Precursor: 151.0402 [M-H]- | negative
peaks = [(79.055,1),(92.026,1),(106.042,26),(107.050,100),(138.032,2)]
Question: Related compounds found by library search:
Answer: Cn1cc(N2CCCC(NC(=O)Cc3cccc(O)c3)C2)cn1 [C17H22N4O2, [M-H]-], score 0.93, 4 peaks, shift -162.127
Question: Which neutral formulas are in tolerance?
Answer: C8H8O3 (+0.9 ppm), C6H10F2S (+2.3 ppm)
Question: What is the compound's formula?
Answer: C8H8O3
Question: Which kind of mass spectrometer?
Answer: Orbitrap ID-X
Question: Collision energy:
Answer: NCE 60%
